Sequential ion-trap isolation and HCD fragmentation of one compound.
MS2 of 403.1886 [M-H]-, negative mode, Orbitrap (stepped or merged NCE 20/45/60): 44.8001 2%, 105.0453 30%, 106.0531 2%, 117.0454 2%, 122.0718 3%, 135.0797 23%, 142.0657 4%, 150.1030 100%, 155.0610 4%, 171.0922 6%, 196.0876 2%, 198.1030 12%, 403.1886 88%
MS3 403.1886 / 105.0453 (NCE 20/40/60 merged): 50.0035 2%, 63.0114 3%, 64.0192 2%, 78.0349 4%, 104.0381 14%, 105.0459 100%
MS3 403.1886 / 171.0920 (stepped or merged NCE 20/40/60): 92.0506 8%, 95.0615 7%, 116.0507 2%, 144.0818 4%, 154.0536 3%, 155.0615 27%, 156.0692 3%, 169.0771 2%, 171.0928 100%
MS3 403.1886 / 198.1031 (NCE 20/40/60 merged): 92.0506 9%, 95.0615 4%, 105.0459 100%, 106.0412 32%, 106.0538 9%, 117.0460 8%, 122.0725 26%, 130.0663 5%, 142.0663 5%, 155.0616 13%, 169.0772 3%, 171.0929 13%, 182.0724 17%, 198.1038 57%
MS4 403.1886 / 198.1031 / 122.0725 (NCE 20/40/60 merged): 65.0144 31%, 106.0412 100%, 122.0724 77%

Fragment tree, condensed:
C22H23N6O2-, minus C16H18N4O2 gives C6H5N2-
C22H23N6O2-, minus C11H12N4O2 gives C11H11N2-
C22H23N6O2-, minus C10H11N3O2 gives C12H12N3-, minus C6H4 gives C6H8N3-
formula: C22H24N6O2
smiles: Cn1nc2c(c1NC(=O)C(=O)N1CCc3c(cnn3-c3ccccc3)C1)CCCC2
